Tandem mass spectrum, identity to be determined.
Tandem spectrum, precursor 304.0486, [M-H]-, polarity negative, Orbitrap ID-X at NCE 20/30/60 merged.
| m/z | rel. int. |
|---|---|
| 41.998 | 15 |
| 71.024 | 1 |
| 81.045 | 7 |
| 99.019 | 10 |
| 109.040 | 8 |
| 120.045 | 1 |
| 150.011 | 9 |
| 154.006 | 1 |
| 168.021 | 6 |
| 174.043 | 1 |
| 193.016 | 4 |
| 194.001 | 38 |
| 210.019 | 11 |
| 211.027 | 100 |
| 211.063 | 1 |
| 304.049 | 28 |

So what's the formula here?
C14H12ClN3O3
Give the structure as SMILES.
O=C(CNC(=O)c1ccc(Cl)cc1)NN=Cc1ccoc1
